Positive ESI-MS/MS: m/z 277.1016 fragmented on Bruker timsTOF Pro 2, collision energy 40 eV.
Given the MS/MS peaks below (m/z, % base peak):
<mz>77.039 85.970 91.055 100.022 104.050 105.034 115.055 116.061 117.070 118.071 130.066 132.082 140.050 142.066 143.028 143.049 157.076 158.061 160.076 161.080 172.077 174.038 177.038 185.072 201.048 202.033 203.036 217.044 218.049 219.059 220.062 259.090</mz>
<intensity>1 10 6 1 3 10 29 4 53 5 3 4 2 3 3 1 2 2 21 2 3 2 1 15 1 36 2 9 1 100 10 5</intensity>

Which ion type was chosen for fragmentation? [M+H]+
Neutral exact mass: 276.0932
State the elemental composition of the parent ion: C14H17N2O2S+
What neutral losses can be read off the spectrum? H2O (water) to 259.090
From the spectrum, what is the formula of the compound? C14H16N2O2S
Which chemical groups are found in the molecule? alcohol; thioether; benzene ring; pyrimidine
Any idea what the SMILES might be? Cc1c(-c2ccccc2)[nH]c(SCCCO)nc1=O
Q: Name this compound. 2-[(3-hydroxypropyl)sulfanyl]-5-methyl-6-phenyl-1,4-dihydropyrimidin-4-one
